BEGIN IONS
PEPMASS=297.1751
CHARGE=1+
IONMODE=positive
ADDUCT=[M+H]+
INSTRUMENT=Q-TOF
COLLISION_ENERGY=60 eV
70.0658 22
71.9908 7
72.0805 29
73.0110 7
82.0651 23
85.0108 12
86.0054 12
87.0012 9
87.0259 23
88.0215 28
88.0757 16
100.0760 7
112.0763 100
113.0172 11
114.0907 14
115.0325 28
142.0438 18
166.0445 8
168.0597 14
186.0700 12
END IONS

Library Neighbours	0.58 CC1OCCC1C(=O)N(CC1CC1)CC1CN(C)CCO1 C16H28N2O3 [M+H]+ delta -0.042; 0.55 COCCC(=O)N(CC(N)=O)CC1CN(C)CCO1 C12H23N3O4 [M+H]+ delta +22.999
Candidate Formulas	C9H19F3N8 (-2.2 ppm), C14H24N4OS (+2.5 ppm), C11H22F2N4O3 (+6.2 ppm), C13H28O5S (+7.0 ppm), C16H22F2N2O (-7.4 ppm); 18 CHNOPSFCl formulas within 10 ppm
Formula	C14H24N4OS
Smiles	CCc1nsc(N(CC2CC2)CC2CN(C)CCO2)n1
